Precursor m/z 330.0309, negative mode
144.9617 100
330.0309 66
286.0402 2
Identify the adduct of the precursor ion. [M-H]-. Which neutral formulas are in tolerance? C6H14F4N3O4PS (+0.9 ppm), C14H15Cl2NO4 (+1.1 ppm), C12H20Cl2FNS2 (-5.0 ppm), C9H15Cl2F4NO3 (+5.0 ppm), C13H12ClF2N3OS (+7.3 ppm); 90 CHNOPSFCl formulas within 10 ppm. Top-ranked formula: C14H15Cl2NO4. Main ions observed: 144.9617 C6H3Cl2-. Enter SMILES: O=C(O)CN(C(=O)c1cccc(Cl)c1Cl)C1CCOCC1. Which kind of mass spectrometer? Bruker timsTOF Pro 2. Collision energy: 20 eV. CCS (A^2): 173.8.
